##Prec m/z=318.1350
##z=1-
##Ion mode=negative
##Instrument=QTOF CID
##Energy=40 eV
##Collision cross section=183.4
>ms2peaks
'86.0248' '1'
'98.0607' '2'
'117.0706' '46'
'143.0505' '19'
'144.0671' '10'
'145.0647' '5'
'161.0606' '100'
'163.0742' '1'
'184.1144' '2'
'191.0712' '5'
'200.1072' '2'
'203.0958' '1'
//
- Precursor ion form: [M-H]-
- Molecular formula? C17H21NO5
- Assigned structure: c1ccc2c(c1)C(CC(=O)N1CCOC(CC(=O)O)C1)OCC2
